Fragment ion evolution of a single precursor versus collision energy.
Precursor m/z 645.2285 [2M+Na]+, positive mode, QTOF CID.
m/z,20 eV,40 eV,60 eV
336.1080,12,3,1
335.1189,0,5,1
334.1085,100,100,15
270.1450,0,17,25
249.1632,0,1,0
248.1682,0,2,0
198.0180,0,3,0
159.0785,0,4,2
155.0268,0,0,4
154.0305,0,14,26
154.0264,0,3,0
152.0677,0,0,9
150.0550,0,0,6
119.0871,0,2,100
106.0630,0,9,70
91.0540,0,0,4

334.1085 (C15H21NNaO4S+) is most intense at low collision energy but is overtaken by 119.0871 (C9H11+) at high collision energy.
Formula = C15H21NO4S
Smiles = CCc1ccc(CS(=O)(=O)N2CCCCC2C(=O)O)cc1
